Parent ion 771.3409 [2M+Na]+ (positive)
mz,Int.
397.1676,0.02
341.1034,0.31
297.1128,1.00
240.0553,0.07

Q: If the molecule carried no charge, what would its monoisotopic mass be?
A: 374.1754
Q: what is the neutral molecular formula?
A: C19H23FN4O3
Q: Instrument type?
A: Bruker timsTOF Pro 2
Q: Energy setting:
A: 60 eV
Q: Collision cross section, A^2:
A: 277.6
